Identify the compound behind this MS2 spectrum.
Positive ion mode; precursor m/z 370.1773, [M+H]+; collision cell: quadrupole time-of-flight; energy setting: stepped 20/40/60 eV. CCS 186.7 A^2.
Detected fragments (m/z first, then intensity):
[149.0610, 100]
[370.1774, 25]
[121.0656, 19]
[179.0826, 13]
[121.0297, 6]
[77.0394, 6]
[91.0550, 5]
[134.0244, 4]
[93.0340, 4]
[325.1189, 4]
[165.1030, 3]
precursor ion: C20H24N3O4+
formula: C20H23N3O4
rdbe: 11
smiles: CCOc1cccc(C(=O)N2CC3CC2C3c2ocnc2C(=O)N(C)C)c1
name: 5-[2-(3-ethoxybenzoyl)-2-azabicyclo[2.1.1]hexan-5-yl]-N,N-dimethyl-1,3-oxazole-4-carboxamide
